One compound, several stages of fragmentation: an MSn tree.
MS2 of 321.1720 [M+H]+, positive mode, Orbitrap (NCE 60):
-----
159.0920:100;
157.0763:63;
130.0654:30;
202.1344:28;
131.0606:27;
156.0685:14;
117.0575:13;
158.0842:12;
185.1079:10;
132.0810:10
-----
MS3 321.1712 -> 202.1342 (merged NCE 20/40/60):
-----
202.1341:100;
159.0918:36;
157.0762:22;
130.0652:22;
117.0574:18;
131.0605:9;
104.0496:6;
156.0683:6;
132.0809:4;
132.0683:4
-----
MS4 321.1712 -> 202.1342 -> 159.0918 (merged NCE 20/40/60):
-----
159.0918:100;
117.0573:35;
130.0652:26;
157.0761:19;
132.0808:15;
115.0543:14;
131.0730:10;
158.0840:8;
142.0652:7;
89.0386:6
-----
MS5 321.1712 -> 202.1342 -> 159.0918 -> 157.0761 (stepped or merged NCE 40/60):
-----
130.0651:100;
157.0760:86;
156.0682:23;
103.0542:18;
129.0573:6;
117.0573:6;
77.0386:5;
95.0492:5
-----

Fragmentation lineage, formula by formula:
C19H21N4O+ -(C7H5NO)-> C12H16N3+ -(C2H5N)-> C10H11N2+ -(H2)-> C10H9N2+
Provide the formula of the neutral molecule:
C19H20N4O
What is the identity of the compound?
iGOT1-01
Give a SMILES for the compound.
O=C(Nc1ccccc1)N1CCN(c2cccc3[nH]ccc23)CC1
